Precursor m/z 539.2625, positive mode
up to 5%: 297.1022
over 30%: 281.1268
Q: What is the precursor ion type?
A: [2M+Na]+
Q: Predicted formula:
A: C15H18N2O2
Q: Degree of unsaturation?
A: 8
Q: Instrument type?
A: Bruker timsTOF Pro 2
Q: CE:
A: 20 eV
Q: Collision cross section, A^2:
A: 230.1
